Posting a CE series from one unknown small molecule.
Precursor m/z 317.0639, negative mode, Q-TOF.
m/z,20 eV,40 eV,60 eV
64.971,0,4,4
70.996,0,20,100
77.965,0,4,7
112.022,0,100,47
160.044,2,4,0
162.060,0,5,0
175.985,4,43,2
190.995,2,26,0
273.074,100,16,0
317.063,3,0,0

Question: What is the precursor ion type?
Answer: [M-H]-
Question: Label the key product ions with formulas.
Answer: 273.074 C11H17N2O2S2-, 190.995 C5H7N2O2S2-, 175.985 C5H6NO2S2-, 112.022 C5H6NS-
Question: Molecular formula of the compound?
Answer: C12H18N2O4S2
Question: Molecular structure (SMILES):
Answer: CCC1C(C(=O)O)CCN1S(=O)(=O)c1sc(C)nc1C
